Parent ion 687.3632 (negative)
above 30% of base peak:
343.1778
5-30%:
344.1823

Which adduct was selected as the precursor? [2M-H]-. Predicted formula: C18H24N4O3. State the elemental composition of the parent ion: C36H47N8O6-. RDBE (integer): 9. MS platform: Bruker timsTOF Pro 2. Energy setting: 40 eV. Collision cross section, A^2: 250.8.
